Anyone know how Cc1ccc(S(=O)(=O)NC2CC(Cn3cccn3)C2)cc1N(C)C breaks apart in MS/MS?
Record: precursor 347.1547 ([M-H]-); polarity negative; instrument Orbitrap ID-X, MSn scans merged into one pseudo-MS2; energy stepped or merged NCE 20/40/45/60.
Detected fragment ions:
**+++ > 30 %** 63.9622,239.0858,347.1542
**++ 5–30 %** 64.9700,77.9781,175.1240,182.0280,198.0593,223.0545
**+ ≤ 5 %** 105.9967,118.0662,134.0976
